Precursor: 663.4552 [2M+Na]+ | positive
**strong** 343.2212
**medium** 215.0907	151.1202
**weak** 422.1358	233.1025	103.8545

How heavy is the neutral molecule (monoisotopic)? 320.2325
Top-ranked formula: C16H28N6O
Can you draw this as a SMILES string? C1CCCN(CCNC(=O)Nc2ncn(C3CCCCC3)n2)C1
Instrument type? Bruker timsTOF Pro 2
CE: 40 eV
CCS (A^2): 268.2
